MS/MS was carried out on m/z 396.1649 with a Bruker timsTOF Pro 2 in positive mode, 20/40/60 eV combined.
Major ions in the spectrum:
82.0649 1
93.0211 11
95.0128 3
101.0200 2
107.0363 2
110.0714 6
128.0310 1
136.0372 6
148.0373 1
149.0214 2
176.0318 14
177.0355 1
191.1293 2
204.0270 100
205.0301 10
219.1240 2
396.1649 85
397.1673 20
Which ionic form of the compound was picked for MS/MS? [M+H]+
Which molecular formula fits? C18H20F3N5O2
Canonical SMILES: C1CN(C(=O)c2ccc(OCC(F)(F)F)nc2)CCC1c1nnc2n1CCC2
